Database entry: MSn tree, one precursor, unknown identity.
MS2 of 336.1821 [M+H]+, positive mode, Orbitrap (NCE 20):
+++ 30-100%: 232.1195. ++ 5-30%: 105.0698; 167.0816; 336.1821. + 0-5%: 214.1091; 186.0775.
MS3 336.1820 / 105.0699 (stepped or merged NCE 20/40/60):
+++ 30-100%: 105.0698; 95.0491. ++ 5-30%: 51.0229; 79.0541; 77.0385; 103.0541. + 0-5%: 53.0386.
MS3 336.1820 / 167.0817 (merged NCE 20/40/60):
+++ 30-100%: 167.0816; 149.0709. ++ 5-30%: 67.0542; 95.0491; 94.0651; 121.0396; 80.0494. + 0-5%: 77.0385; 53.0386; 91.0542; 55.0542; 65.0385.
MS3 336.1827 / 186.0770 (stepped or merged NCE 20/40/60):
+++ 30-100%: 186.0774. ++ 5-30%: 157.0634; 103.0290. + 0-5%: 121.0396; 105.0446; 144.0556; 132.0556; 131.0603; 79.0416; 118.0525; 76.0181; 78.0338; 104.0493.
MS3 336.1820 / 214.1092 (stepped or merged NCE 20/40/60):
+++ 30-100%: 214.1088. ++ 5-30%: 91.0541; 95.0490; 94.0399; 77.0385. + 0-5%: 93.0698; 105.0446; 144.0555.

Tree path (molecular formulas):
C19H22N5O+, minus C11H13N5O gives C8H9+
C19H22N5O+, minus C10H14O gives C9H8N5+
C19H22N5O+, minus C8H10O gives C11H12N5+
FORMULA: C19H21N5O
SMILES: c1cccc(C(C)n2ccc(NC(=O)c3n[nH]c4c3CCCC4)n2)c1
